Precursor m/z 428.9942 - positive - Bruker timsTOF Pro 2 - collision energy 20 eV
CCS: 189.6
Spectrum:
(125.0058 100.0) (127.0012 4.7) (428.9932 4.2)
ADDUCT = [M+H]+
NEUTRAL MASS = 427.9864
FORMULA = C16H17BrN2O3S2
FRAGMENTS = 125.0058 C6H5OS+
SMILES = Cc1ccsc1C(=O)N1CCN(S(=O)(=O)c2cccc(Br)c2)CC1
